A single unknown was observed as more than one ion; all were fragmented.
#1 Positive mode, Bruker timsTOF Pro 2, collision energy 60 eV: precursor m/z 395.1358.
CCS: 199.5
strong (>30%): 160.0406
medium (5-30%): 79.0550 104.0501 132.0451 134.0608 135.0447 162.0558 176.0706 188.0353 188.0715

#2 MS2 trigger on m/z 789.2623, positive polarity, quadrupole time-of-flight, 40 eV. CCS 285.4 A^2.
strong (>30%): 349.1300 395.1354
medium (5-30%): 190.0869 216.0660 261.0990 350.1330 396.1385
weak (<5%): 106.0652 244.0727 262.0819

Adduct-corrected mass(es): 394.1285 from 395.1358 as [M+H]+, 394.1275 from 789.2623 as [2M+H]+.
Q: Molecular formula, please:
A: C20H18N4O5
Q: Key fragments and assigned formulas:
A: from the [2M+H]+ precursor, 395.1354 C20H19N4O5+; 349.1300 C19H17N4O3+; 261.0990 C12H13N4O3+; 244.0727 C12H10N3O3+; 106.0652 C7H8N+
Q: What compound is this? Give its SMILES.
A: Cc1c(C(=O)NC(C(=O)O)c2ccccc2)nnn1-c1ccc2c(c1)OCCO2
